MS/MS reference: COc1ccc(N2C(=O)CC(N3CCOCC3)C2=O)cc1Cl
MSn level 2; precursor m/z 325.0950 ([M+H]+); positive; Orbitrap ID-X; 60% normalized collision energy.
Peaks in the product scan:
++, 5–30 %: 168.0209,98.0596,55.0176 | +++, > 30 %: 156.0207,140.0703,126.0546,114.0910,70.0648
